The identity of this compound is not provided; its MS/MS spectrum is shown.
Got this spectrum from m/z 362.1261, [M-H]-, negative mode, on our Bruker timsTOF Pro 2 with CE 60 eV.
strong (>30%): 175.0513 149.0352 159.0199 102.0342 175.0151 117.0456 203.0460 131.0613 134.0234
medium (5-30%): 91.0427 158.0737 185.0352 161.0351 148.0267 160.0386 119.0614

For [M-H]- the neutral molecule weighs 362.1261 + 1.0073 = 363.1334.
Formula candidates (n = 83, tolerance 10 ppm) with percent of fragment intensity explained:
C19H17N5O3 +0.7 ppm, 100%
C16H18FN5O4 -2.5 ppm, 100%
C14H18ClN9O +3.0 ppm, 100%
C13H18N9O2P +3.5 ppm, 100%
C17H22N3O4P -3.9 ppm, 100%
Tie-break: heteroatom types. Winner C19H17N5O3 (+0.7 ppm, RDBE 14); runner-up C16H18FN5O4 needs more element kinds.
Interpreting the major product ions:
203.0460 C10H7N2O3-, loss of C9H9N3
175.0513 C9H7N2O2-, loss of C10H9N3O
175.0151 C8H3N2O3-, loss of C11H13N3
159.0199 C8H3N2O2-, loss of C11H13N3O
149.0352 C7H5N2O2-, loss of C12H11N3O
117.0456 C7H5N2-, loss of C12H11N3O3
102.0342 C7H4N-, loss of C12H12N4O3
Possible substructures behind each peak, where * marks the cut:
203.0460 *C(=O)Nc1ccc2c(c1)NC(=O)C(C)O2
175.0513 *Nc1ccc2c(c1)NC(=O)C(C)O2
159.0199 *Nc1ccc2c(c1)NC(=O)C(*)O2
It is 5-methyl-N-(2-methyl-3-oxo-3,4-dihydro-2H-1,4-benzoxazin-6-yl)-2-phenyl-2H-1,2,3-triazole-4-carboxamide, C19H17N5O3; SMILES string Cc1nn(-c2ccccc2)nc1C(=O)Nc1ccc2c(c1)NC(=O)C(C)O2.
